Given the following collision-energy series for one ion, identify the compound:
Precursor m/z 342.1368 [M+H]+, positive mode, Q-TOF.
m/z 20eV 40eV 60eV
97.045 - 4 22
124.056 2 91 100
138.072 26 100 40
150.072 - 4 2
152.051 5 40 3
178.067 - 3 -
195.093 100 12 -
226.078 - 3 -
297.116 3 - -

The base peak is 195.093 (C10H12FN2O+) when the collision energy is low and 124.056 (C7H7FN+) when it is high.
FORMULA: C17H16FN5O2
NAME: 2-(3-fluorophenyl)-2-[methyl({[3-(pyridin-2-yl)-1,2,4-oxadiazol-5-yl]methyl})amino]acetamide
SMILES: CN(Cc1nc(-c2ccccn2)no1)C(C(N)=O)c1cccc(F)c1
